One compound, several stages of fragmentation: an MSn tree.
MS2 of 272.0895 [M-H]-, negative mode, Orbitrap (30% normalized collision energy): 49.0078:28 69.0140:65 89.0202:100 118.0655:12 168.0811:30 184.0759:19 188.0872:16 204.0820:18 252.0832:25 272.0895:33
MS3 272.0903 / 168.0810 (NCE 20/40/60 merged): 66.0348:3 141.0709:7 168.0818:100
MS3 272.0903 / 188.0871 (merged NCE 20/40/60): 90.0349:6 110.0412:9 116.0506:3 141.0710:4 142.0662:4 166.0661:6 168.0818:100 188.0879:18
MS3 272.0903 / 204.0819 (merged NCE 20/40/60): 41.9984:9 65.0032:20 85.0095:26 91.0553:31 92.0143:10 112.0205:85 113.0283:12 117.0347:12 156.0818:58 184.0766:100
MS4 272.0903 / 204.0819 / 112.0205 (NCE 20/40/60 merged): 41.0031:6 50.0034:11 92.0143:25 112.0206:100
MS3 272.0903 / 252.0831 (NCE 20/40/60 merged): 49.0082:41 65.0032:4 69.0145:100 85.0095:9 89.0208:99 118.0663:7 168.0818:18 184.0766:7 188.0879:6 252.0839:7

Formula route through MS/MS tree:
C13H13F3NO2-, minus CH3F3O2 gives C12H10N-
C13H13F3NO2-, minus CH2F2O2 gives C12H11FN-
C13H13F3NO2-, minus CH2F2O gives C12H11FNO-
C13H13F3NO2-, minus FH gives C13H12F2NO2-
Elemental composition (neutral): C13H14F3NO2
SMILES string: c1ccc(CN2CC(C(=O)O)C(C(F)(F)F)C2)cc1
